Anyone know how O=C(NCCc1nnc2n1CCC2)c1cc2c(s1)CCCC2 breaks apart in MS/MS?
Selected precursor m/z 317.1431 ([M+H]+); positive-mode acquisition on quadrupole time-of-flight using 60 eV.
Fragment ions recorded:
strong (over 30%) | 136.0877 [C7H10N3+] 165.0371 [C9H9OS+]
medium (5 to 30%) | 77.0391 97.0122 [C5H5S+] 103.0548 108.0559 [C5H6N3+] 109.0106 [C6H5S+] 137.0055 [C7H5OS+] 137.0415 [C8H9S+]
weak (up to 5%) | 91.0551 93.0705 104.0629
